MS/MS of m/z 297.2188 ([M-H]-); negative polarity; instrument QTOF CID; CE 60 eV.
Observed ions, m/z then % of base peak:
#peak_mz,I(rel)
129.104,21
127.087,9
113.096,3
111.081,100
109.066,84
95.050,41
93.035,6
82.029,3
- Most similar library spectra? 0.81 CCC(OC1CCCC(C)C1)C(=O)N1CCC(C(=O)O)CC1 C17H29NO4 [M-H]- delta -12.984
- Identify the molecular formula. C16H30N2O3
- Key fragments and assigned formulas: 129.104 C6H13N2O-; 127.087 C6H11N2O-; 111.081 C7H11O-; 109.066 C7H9O-; 95.050 C6H7O-; 93.035 C6H5O-
- Candidate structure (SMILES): CC(C)CNC(=O)CNC(=O)C(C)OC1CCCC(C)C1
